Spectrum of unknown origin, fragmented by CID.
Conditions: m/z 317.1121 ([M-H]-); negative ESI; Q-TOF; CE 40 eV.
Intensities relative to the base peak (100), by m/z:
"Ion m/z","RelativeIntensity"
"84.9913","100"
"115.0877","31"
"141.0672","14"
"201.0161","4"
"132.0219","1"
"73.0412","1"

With [M-H]- as the ion type, we get M = 317.1121 + 1.0073 = 318.1194.
Mass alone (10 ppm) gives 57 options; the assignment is C14H17F3N2O3, error +0.8 ppm, RDBE 6.
Key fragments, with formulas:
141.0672 C6H9N2O2-, loss of C8H7F3O
115.0877 C5H11N2O-, loss of C9H5F3O2
84.9913 CF3O-, loss of C13H16N2O2
Fragmentation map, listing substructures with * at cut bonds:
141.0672 *C(=O)NCC(=O)NC(C)C
115.0877 *NCC(=O)NC(C)C
84.9913 *OC(F)(F)F
Compound: N-(propan-2-yl)-2-{2-[4-(trifluoromethoxy)phenyl]acetamido}acetamide. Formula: C14H17F3N2O3. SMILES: CC(C)NC(=O)CNC(=O)Cc1ccc(OC(F)(F)F)cc1.
